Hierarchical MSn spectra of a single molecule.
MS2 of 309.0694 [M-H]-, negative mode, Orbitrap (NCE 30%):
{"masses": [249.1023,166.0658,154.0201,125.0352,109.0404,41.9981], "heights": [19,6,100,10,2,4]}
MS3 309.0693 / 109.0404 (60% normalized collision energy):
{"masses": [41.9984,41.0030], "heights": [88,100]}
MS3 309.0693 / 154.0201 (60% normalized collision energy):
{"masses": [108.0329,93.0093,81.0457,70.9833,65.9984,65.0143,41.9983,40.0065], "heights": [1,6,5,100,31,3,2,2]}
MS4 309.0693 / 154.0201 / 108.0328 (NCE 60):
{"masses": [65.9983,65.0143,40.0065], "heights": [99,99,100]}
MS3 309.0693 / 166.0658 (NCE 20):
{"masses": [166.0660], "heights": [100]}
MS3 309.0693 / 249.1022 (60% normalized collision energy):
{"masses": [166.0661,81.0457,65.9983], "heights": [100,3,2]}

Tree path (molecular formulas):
C17H13N2O2S-, minus C12H8OS gives C5H5N2O-
C17H13N2O2S-, minus C11H7O gives C6H6N2OS-, minus CH2S gives C5H4N2O-
C17H13N2O2S-, minus COS gives C16H13N2O-
{"formula": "C17H14N2O2S", "smiles": "c1(C(=O)CSc2nc(=O)cc(C)[nH]2)cccc2ccccc12"}
